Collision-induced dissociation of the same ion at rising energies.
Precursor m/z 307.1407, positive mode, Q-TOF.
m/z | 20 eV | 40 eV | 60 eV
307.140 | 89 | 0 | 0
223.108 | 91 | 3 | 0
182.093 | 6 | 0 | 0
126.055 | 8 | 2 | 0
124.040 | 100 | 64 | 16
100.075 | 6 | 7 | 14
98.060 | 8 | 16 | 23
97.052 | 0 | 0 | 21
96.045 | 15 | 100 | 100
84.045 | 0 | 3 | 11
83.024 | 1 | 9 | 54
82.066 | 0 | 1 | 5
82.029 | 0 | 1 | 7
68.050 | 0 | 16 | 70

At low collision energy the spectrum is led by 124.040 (C6H6NO2+); at high energy, 96.045 (C5H6NO+) takes over.
Adduct	[M+H]+
Fragments	223.108 C11H15N2O3+, 124.040 C6H6NO2+, 100.075 C5H10NO+, 98.060 C5H8NO+, 96.045 C5H6NO+, 84.045 C4H6NO+, 83.024 C3H3N2O+, 68.050 C4H6N+
Formula	C14H18N4O4
Smiles	Cc1noc(C2C(C)OCCN2C(=O)c2oc(C)nc2C)n1
